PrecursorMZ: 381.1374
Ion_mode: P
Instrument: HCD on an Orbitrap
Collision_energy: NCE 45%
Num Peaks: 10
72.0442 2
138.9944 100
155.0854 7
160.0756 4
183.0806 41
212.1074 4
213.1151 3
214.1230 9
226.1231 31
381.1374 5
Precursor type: [M+H]+
Top-ranked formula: C22H21ClN2O2
Structure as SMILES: O=C(c1ccc(Cl)cc1)N1CCC(=Cc2ccc(C3=NCCO3)cc2)CC1
